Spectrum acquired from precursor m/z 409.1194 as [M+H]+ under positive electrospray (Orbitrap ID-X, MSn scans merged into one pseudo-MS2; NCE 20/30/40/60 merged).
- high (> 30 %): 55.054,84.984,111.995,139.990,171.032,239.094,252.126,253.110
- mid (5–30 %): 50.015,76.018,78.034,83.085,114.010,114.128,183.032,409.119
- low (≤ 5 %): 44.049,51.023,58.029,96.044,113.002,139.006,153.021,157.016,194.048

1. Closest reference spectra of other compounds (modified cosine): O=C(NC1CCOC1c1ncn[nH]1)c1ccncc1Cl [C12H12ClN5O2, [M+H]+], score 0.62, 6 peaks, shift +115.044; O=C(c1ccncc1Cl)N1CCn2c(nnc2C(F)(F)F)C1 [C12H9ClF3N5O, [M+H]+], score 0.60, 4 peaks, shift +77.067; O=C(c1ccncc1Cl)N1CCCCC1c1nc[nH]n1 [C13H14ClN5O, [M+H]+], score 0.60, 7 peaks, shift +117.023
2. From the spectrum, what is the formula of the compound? C19H22Cl2N4O2
3. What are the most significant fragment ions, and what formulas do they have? 253.110 C13H18ClN2O+, 239.094 C12H16ClN2O+, 139.990 C6H3ClNO+
4. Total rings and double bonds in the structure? 10
5. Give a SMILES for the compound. CC(C)CC(CN(C)C(=O)c1ccncc1Cl)NC(=O)c1ccncc1Cl
